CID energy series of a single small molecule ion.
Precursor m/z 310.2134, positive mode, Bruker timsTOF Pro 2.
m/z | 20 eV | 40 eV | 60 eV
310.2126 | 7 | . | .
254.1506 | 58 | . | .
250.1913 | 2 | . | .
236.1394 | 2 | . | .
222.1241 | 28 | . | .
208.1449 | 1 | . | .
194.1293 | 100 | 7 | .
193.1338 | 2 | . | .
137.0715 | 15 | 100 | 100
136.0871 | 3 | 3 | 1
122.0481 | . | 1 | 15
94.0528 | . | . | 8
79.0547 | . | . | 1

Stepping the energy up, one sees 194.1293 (C10H16N3O+) lose its lead to 137.0715 (C7H9N2O+).
Q: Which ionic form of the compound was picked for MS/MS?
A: [M+H]+
Q: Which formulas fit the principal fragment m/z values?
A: 254.1506 C12H20N3O3+, 222.1241 C11H16N3O2+, 194.1293 C10H16N3O+, 137.0715 C7H9N2O+
Q: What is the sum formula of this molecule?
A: C16H27N3O3
Q: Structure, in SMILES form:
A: COC(=O)C(C)(C)NC(=O)c1cc(C(C)C)n(C(C)(C)C)n1
